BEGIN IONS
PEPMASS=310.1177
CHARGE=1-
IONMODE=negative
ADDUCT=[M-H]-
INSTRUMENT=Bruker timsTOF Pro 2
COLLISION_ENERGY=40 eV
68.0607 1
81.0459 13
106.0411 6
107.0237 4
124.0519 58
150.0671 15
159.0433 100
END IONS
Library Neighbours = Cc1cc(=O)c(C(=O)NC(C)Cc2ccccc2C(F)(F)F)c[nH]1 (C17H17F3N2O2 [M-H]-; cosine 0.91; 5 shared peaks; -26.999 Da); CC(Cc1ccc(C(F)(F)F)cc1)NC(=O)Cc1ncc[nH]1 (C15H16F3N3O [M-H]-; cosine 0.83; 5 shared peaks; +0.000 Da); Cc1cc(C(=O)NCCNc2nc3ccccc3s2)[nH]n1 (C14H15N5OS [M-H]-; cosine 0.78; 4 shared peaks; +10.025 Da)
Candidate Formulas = C17H20ClF2N (-0.8 ppm), C15H16F3N3O (+1.4 ppm), C13H21N5S2 (+3.7 ppm), C12H20F3N3OS (-9.5 ppm); 36 CHNOPSFCl formulas within 10 ppm
Formula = C15H16F3N3O
Groups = amide, benzene ring, imidazole, trifluoromethyl
Name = 2-(1H-imidazol-2-yl)-N-{1-[2-(trifluoromethyl)phenyl]propan-2-yl}acetamide
Smiles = CC(Cc1ccccc1C(F)(F)F)NC(=O)Cc1ncc[nH]1
